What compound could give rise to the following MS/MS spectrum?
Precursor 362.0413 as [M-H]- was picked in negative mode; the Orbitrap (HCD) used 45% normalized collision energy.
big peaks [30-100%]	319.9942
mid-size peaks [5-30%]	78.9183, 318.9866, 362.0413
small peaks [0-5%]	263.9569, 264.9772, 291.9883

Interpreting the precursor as [M-H]- gives M = 362.0413 + 1.0073, i.e. 363.0486 Da.
Elemental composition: C15H15BrFN5, -2.5 ppm, RDBE 10.
Proposed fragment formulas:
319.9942 C12H8BrFN5-, loss of propene (C3H6)
318.9866 C12H7BrFN5-, loss of C3H7
78.9183 Br-, loss of C15H14FN5; bromide
Proposed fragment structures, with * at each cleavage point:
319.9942 *n1nc(C)nc1-c1cnc(-c2ccc(Br)cc2F)[nH]1
318.9866 *n1nc(C)nc1-c1cnc(-c2ccc(Br)cc2F)[nH]1
Identified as Cc1nc(-c2cnc(-c3ccc(Br)cc3F)[nH]2)n(C(C)C)n1 (molecular formula C15H15BrFN5).
